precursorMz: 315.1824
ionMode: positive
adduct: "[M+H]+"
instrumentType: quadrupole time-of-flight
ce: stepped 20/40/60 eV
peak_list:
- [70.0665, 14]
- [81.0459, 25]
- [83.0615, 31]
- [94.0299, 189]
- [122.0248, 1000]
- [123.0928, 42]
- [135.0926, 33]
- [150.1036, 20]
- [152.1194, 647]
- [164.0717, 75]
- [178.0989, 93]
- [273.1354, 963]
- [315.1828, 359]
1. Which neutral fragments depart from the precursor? C3H6 (propene) to 273.1354
2. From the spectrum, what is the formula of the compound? C17H22N4O2
3. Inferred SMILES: C1C(c2ccn[nH]2)CCCN1C(=O)c1ccc(OC(C)C)nc1
4. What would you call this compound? 2-(propan-2-yloxy)-5-[3-(1H-pyrazol-5-yl)piperidine-1-carbonyl]pyridine
